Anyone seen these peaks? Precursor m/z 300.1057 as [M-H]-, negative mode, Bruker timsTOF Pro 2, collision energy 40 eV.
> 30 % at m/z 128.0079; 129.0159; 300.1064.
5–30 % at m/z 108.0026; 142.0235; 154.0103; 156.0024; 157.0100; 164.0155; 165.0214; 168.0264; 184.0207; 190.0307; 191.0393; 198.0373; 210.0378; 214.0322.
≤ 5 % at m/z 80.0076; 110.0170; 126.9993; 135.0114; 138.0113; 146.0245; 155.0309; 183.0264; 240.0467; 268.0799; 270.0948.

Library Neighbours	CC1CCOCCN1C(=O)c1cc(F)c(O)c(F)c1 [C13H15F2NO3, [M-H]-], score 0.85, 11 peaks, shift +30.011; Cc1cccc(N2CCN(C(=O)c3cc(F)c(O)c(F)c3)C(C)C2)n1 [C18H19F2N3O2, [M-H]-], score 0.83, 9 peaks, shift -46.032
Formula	C14H17F2NO4
Precursor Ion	C14H16F2NO4-
Smiles	COCCC1COCCN1C(=O)c1ccc(O)c(F)c1F
Name	2,3-difluoro-4-[3-(2-methoxyethyl)morpholine-4-carbonyl]phenol
